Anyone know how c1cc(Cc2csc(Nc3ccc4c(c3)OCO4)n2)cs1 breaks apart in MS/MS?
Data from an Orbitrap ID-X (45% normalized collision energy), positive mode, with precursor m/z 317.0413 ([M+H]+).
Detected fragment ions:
# mz, relative abundance
97.010, 327
175.032, 222
203.027, 335
206.027, 37
220.030, 25
233.038, 1000
259.036, 52
317.041, 110
